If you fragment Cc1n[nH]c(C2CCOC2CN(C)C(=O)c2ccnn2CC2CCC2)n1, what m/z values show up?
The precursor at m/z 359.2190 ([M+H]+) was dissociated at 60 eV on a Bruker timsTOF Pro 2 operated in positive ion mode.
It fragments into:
pk 78.0344 7 [C5H4N+], pk 80.0503 5 [C5H6N+], pk 95.0246 100 [C4H3N2O+], pk 95.0609 4 [C5H7N2+], pk 96.0563 12 [C4H6N3+], pk 97.0404 9 [C4H5N2O+], pk 97.0637 4 [C6H9O+], pk 110.0719 9 [C5H8N3+], pk 121.0638 7, pk 122.0715 15 [C6H8N3+], pk 123.0794 7, pk 124.0874 31 [C6H10N3+], pk 136.0874 41 [C7H10N3+], pk 138.1031 18 [C7H12N3+], pk 148.0869 6 [C8H10N3+], pk 166.0979 27 [C8H12N3O+]
CCS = 188.4
